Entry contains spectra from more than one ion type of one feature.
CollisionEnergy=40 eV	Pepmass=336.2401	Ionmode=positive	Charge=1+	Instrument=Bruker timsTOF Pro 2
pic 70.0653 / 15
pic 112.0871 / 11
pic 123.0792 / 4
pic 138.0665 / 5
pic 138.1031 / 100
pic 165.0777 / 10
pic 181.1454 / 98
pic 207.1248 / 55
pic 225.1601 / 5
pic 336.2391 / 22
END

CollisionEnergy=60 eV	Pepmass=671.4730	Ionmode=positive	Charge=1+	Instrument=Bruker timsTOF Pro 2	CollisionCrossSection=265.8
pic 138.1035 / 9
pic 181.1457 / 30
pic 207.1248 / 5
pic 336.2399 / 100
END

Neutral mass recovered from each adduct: 335.2328 from 336.2401 as [M+H]+, 335.2329 from 671.4730 as [2M+H]+.
- Best-fit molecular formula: C17H29N5O2
- Annotated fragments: from the [M+H]+ precursor, 207.1248 C10H15N4O+; 181.1454 C9H17N4+; 138.1031 C7H12N3+; 112.0871 C5H10N3+; 70.0653 C4H8N+
- Write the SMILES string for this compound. CC(C)c1nnc2n1CCN(C(=O)NCC1CC(C)(C)CO1)C2C
